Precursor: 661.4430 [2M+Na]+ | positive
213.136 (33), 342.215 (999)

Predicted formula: C18H29N3O2
Propose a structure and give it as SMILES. CCC(COC)NC(=O)N1CCC(CN)(c2ccccc2)CC1
Which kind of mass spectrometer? Bruker timsTOF Pro 2
Collision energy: stepped 20/40/60 eV
CCS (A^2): 268.1
